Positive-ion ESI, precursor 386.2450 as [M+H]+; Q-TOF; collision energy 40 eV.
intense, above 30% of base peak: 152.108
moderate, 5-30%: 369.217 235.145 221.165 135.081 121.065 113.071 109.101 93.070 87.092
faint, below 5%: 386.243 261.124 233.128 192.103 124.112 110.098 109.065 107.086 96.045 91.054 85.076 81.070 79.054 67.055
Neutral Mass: 385.2365
Formula: C22H31N3O3
Fragments: 369.217 C22H29N2O3+; 235.145 C13H19N2O2+; 152.108 C9H14NO+; 121.065 C8H9O+; 87.092 C4H11N2+
Smiles: COc1cccc(CC(=O)N2CCN(C(=O)CC3CC4CCC(C3)N4)CC2)c1
